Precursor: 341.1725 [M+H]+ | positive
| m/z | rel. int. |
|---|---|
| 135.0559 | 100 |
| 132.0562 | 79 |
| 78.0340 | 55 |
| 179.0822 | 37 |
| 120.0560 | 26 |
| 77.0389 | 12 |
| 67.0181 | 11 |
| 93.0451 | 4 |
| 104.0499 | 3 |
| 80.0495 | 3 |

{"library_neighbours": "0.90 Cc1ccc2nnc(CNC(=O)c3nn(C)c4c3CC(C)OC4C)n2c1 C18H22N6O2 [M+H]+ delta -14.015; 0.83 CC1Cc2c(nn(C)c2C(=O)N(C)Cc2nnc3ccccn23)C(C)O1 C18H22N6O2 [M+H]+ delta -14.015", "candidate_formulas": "C17H20N6O2 (+1.3 ppm), C15H25N4O3P (-3.5 ppm), C16H24N2O6 (+5.3 ppm), C14H24N6O2S (-8.6 ppm), C18H25FO5 (-9.9 ppm); 48 CHNOPSFCl formulas within 10 ppm", "formula": "C17H20N6O2", "smiles": "CC1Cc2c(C(=O)N(C)Cc3nnc4ccccn34)n[nH]c2C(C)O1", "instrument": "Bruker timsTOF Pro 2", "collision_energy": "60 eV", "ccs": "185.8"}
